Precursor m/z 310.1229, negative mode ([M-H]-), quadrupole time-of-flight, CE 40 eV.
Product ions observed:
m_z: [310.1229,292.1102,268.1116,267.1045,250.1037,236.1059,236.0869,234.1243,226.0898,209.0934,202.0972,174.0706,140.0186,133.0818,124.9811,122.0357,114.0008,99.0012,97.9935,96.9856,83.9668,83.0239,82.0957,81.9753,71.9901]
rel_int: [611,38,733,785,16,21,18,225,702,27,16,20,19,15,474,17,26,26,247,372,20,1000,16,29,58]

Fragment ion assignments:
292.1102 C14H18N3O2S-; 268.1116 C12H18N3O2S-; 124.9811 C4HN2OS-; 96.9856 C3HN2S-
Looking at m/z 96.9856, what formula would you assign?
C3HN2S-
What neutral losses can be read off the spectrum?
H2O (water) to 292.1102, C2H2O (ketene) to 268.1116
Which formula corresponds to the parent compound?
C14H21N3O3S
Which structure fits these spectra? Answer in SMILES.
COCC1CCCCN(C(=O)c2csc(NC(C)=O)n2)C1
